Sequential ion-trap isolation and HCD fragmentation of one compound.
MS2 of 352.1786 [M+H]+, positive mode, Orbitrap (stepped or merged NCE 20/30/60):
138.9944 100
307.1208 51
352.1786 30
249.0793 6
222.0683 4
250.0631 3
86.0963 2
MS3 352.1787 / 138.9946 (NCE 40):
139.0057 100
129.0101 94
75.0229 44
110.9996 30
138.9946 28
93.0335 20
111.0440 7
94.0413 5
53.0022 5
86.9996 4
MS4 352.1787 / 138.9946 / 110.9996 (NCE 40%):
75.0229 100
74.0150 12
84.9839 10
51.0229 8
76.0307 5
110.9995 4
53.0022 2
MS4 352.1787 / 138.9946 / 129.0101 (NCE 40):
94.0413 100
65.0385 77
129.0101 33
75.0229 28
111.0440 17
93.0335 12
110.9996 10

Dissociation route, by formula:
C18H27ClN3O2+, minus C11H23N3O gives C7H4ClO+, minus CO gives C6H4Cl+
Q: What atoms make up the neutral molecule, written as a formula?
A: C18H26ClN3O2
Q: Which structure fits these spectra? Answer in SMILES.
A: CN(C)CCCNC(=O)C1CCN(C(=O)c2ccccc2Cl)CC1
